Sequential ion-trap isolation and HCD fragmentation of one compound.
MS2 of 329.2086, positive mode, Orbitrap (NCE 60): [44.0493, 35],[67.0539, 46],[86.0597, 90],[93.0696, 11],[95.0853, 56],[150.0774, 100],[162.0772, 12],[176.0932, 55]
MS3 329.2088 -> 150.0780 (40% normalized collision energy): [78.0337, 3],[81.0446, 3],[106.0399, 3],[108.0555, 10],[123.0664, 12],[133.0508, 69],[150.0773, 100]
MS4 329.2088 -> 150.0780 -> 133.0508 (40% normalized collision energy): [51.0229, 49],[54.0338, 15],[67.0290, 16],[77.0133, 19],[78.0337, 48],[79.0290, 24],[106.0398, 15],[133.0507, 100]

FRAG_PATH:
C17H25N6O+ -(C11H17NO)-> C6H8N5+ -(H3N)-> C6H5N4+
ADDUCT	[M+H]+
FORMULA	C17H24N6O
NAME	1-(4-{1-methyl-1H-pyrazolo[3,4-d]pyrimidin-4-yl}-1,4-diazaspiro[5.5]undecan-1-yl)ethan-1-one
SMILES	CC(=O)N1CCN(c2ncnc3c2cnn3C)CC12CCCCC2
